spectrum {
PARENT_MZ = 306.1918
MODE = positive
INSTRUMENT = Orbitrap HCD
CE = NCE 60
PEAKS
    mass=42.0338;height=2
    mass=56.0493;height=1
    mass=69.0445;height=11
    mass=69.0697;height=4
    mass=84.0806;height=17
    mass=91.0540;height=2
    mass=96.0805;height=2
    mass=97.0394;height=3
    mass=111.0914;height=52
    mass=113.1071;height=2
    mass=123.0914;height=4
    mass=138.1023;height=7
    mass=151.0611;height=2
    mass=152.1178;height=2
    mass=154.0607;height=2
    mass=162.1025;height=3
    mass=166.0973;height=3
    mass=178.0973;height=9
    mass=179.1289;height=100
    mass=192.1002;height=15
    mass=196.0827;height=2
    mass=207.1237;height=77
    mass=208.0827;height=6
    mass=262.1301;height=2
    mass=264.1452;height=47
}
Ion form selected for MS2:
[M+H]+
Elemental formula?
C15H23N5O2
Detected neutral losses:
C3H6 (propene) to 264.1452
In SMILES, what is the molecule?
CC(C)n1c(N2CCCCC2)nc2c1c(=O)n(C)c(=O)n2C
